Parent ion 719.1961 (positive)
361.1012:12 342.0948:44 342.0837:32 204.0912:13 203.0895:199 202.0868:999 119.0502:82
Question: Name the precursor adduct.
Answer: [2M+H]+
Question: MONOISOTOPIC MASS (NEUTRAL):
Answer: 359.0940
Question: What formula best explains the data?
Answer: C17H17N3O4S
Question: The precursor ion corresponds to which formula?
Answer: C34H35N6O8S2+
Question: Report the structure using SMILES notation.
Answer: O=C(NCc1nc(C(=O)O)cs1)c1cccc(CN2CCCC2=O)c1
Question: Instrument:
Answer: Bruker timsTOF Pro 2
Question: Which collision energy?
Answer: 60 eV
Question: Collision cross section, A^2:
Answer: 264.8
